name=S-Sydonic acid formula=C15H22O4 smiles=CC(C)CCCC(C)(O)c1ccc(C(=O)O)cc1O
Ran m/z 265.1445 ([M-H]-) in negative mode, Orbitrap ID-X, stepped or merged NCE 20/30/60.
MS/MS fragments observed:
65.0393; 0.06
93.0343; 1.00
137.0245; 0.36
179.0350; 0.10
249.1125; 0.03
265.1433; 0.88
